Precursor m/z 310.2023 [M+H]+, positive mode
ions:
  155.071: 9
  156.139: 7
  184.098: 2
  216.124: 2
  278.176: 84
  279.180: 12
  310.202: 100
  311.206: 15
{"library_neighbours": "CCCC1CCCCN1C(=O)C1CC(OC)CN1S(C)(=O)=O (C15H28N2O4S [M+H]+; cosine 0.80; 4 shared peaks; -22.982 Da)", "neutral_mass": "309.1940", "formula": "C17H27NO4", "fragments": "278.176 C16H24NO3+, 156.139 C9H18NO+, 155.071 C8H11O3+", "neutral_losses": "CH4O (methanol) to 278.176", "smiles": "N1(C(=O)C2CCC(C(=O)OC)C2)CCOC2(CCCCC2)C1", "instrument": "Bruker timsTOF Pro 2", "collision_energy": "20 eV", "ccs": "173.3"}
